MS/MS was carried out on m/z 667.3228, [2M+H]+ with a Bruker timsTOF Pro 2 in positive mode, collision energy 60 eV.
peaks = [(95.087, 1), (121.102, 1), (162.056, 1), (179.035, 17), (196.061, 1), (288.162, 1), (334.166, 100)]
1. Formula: C18H23NO5
2. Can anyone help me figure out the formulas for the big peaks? 334.166 C18H24NO5+, 179.035 C9H7O4+
3. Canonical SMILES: CC1N(C(=O)c2cccc(OCC(=O)O)c2)CCC12CCOCC2
